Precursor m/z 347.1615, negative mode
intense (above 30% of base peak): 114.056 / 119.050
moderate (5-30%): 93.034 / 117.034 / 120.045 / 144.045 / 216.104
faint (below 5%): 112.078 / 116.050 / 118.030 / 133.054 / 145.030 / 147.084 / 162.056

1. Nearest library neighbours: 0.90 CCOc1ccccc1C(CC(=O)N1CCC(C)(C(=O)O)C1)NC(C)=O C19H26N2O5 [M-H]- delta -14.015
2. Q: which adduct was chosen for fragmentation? [M-H]-
3. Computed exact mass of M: 348.1685
4. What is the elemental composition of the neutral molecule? C18H24N2O5
5. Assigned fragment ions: 216.104 C13H14NO2-; 162.056 C9H8NO2-; 144.045 C9H6NO-; 120.045 C7H6NO-; 119.050 C8H7O-; 118.030 C7H4NO-; 114.056 C5H8NO2-; 93.034 C6H5O-
6. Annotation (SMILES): CCOc1ccccc1C(CC(=O)N1CCC(C(=O)O)C1)NC(C)=O
7. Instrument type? Bruker timsTOF Pro 2
8. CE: 60 eV
9. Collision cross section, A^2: 183.2
